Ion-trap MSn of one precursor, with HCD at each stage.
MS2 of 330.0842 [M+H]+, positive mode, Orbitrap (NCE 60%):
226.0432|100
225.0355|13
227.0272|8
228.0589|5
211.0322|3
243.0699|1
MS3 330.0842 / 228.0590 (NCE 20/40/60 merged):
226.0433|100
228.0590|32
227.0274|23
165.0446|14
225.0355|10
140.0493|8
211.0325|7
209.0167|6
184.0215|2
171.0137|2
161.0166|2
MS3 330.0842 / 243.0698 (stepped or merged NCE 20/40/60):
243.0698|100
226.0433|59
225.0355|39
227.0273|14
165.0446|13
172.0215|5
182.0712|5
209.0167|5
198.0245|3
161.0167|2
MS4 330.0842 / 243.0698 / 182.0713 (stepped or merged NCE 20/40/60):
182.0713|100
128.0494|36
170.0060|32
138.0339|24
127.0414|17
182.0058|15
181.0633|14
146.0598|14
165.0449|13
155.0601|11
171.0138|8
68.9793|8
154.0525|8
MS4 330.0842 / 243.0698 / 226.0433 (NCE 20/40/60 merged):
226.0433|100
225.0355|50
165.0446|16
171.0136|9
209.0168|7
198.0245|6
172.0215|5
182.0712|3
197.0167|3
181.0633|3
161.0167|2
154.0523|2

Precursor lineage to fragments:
C15H16N5S2+, minus C3H6N2S gives C12H10N3S+
C15H16N5S2+, minus C3H5NS gives C12H11N4S+, minus CH3NS gives C11H8N3+
C15H16N5S2+, minus C3H5NS gives C12H11N4S+, minus H3N gives C12H8N3S+
FORMULA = C15H15N5S2
SMILES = CCNC(=S)NNc1ncnc2scc(-c3ccccc3)c12
